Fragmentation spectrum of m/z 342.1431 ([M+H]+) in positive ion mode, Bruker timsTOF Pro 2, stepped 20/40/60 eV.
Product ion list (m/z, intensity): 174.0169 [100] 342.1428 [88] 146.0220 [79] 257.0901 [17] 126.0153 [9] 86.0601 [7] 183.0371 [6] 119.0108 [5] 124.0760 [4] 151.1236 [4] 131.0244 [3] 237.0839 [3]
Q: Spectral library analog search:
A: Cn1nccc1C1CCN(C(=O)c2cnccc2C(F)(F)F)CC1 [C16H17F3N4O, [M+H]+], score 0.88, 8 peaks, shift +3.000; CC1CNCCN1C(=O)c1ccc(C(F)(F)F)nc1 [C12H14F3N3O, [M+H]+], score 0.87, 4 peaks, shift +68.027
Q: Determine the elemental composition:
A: C16H18F3N3O2
Q: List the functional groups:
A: amide; lactam; pyridine; piperidine; trifluoromethyl
Q: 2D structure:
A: O=C(c1cnccc1C(F)(F)F)N1CCC(N2CCCC2=O)CC1
Q: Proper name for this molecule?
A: 1-{1-[4-(trifluoromethyl)pyridine-3-carbonyl]piperidin-4-yl}pyrrolidin-2-one
